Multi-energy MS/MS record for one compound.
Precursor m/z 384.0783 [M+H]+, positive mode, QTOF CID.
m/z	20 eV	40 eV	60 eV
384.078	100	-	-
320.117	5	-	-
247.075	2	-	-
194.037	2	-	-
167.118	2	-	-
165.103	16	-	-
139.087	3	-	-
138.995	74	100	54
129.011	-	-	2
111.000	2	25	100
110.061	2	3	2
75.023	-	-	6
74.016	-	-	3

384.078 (C16H19ClN3O4S+) rules the low-energy spectrum, and 111.000 (C6H4Cl+) rules the high-energy one.
fragments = 138.995 C7H4ClO+, 111.000 C6H4Cl+
formula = C16H18ClN3O4S
smiles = CCc1cc(CNS(=O)(=O)C2CN(C(=O)c3cccc(Cl)c3)C2)on1
